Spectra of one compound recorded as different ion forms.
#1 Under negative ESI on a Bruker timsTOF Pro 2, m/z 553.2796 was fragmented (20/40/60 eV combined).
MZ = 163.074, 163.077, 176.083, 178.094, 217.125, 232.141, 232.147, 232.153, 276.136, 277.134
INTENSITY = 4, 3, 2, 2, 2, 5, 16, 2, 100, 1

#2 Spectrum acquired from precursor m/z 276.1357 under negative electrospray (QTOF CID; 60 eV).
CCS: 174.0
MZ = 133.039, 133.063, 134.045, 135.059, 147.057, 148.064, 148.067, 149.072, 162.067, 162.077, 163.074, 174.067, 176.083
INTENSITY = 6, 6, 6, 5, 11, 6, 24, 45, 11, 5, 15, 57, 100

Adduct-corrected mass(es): 277.1434 from 553.2796 as [2M-H]-, 277.1430 from 276.1357 as [M-H]-.
1. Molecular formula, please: C14H19N3O3
2. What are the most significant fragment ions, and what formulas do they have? from the [M-H]- precursor, 176.083 C9H10N3O-, 174.067 C9H8N3O-, 162.067 C8H8N3O-, 149.072 C8H9N2O-, 147.057 C8H7N2O-
3. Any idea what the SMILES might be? COc1c(C)nc(C2CC2)nc1N1CCC(C(=O)O)C1
